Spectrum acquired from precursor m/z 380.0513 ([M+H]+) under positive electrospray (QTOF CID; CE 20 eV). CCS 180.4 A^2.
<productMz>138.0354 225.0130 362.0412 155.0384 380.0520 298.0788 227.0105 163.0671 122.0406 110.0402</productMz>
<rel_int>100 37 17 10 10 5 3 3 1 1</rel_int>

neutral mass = 379.0438
precursor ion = C16H12F2N3O4S+
fragments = 362.0412 C16H10F2N3O3S+; 225.0130 C9H6FN2O2S+; 138.0354 C7H5FNO+
neutral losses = H2O (water) to 362.0412
formula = C16H11F2N3O4S
groups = carboxylic acid, aniline nitrogen, sulfonamide, benzene ring, pyrazole, aryl fluoride
name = 5-fluoro-2-[1-(2-fluorophenyl)-1H-pyrazole-4-sulfonamido]benzoic acid
smiles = O=C(O)c1cc(F)ccc1NS(=O)(=O)c1cnn(-c2ccccc2F)c1
